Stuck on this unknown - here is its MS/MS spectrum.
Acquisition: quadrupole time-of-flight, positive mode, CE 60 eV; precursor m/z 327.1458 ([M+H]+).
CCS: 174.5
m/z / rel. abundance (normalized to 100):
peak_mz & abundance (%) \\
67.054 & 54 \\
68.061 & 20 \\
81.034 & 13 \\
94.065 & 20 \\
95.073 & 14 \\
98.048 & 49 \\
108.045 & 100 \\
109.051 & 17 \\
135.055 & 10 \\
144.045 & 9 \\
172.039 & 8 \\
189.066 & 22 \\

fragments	108.045 C6H6NO+, 98.048 C4H6N2O+, 67.054 C5H7+
formula	C17H18N4O3
smiles	Cc1nnc(COc2ccc(NC(=O)C3(C#N)CCCC3)cc2)o1
